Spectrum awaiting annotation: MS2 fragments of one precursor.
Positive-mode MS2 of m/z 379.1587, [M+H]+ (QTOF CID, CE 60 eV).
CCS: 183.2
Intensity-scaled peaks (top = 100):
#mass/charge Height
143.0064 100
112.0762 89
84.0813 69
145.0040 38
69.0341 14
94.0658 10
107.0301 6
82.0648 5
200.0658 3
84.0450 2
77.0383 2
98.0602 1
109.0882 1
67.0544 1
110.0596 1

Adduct [M+H]+ -> M = 379.1587 - 1.0073 = 378.1514 Da
Taking C20H24ClFN2O2 from the 109 candidates at 10 ppm (+1.0 ppm error, RDBE 9).
Which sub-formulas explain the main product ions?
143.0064 C7H5ClF+, loss of C13H20N2O2
112.0762 C6H10NO+, loss of C14H15ClFNO
107.0301 C7H4F+, loss of C13H21ClN2O2
84.0813 C5H10N+, loss of C15H15ClFNO2; tetrahydropyridinium (piperidine type)
82.0648 C5H8N+, loss of C15H17ClFNO2
69.0341 C4H5O+, loss of C16H20ClFN2O
Substructure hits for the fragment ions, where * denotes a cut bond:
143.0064 *Cc1c(F)cccc1Cl
107.0301 *Cc1c(*)cccc1F
84.0813 *C1CCN(*)CC1
82.0648 *C1CCN(*)CC1
Note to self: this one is O=C(C1CC1)N1CCC(C(=O)N(Cc2c(F)cccc2Cl)C2CC2)CC1, C20H24ClFN2O2.
